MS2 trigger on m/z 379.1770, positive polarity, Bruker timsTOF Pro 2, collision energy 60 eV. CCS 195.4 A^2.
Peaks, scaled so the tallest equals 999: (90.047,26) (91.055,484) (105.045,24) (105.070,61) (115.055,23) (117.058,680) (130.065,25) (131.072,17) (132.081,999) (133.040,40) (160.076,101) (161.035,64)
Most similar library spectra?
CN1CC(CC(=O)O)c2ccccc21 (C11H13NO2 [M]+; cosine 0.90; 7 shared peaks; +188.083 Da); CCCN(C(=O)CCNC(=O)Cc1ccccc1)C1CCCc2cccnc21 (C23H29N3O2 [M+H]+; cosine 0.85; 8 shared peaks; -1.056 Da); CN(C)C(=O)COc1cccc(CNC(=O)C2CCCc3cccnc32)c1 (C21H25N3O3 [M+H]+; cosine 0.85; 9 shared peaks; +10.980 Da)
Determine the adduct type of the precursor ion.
[M+H]+
Candidate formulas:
C21H22N4O3 (+1.4 ppm), C16H28F2N4S2 (-6.9 ppm), C10H28ClFN8O2S (-8.3 ppm), C14H29ClF2N2O5 (-9.5 ppm); 89 CHNOPSFCl formulas within 10 ppm
What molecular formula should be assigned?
C21H22N4O3
Fragment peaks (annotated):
161.035 C8H5N2O2+; 160.076 C10H10NO+; 132.081 C9H10N+; 117.058 C8H7N+; 91.055 C7H7+
Structural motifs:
amide; lactam; benzene ring; pyridine
Putative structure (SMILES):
Cc1cc(C(=O)NCCN2C(=O)Cc3ccccc32)c2c(C(C)C)noc2n1
